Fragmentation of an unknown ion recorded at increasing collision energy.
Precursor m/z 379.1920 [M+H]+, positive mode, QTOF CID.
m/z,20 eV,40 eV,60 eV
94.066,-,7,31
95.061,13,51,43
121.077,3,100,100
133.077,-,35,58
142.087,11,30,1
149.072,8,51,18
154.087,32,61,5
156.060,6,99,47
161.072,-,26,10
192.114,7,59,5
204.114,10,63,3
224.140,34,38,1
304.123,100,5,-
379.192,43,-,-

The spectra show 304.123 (C14H18N5OS+) as the strongest signal at low energy, with 121.077 (C7H9N2+) taking its place at high energy.
formula	C17H26N6O2S
smiles	COCCN1C(=O)CC(CNc2nc(C(C)C)ns2)C1c1cnn(C)c1
